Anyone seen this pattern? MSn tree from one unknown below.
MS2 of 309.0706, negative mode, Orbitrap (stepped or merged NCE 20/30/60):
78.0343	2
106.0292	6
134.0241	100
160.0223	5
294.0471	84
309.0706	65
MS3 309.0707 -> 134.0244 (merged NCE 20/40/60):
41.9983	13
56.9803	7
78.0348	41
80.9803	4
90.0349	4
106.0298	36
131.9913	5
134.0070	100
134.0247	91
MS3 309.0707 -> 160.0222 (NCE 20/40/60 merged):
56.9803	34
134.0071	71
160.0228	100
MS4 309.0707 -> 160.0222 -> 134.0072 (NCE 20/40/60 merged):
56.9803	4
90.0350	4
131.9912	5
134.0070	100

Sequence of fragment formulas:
C17H13N2O2S- -(C10H9NS)-> C7H4NO2-
C17H13N2O2S- -(C8H7NO2)-> C9H6NS- -(C2H2)-> C7H4NS-
1. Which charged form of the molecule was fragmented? [M-H]-
2. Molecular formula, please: C17H14N2O2S
3. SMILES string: COc1ccc(NC(=O)c2ccc(-c3ccsc3)nc2)cc1
4. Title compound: N-(4-METHOXYPHENYL)-6-(THIOPHEN-3-YL)PYRIDINE-3-CARBOXAMIDE
